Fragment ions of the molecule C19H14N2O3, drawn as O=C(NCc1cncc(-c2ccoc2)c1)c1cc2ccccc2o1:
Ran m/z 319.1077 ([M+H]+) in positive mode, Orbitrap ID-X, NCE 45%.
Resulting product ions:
**strong** 158.0599 [C10H8NO+], 319.1074 [C19H15N2O3+]
**medium** 130.0650 [C9H8N+], 145.0283 [C9H5O2+], 176.0705 [C10H10NO2+], 301.0970 [C19H13N2O2+]
**weak** 103.0541 [C8H7+], 146.0599 [C9H8NO+], 173.0710 [C10H9N2O+], 174.0787 [C10H10N2O+], 201.0659 [C11H9N2O2+], 273.1024 [C18H13N2O+], 276.1019
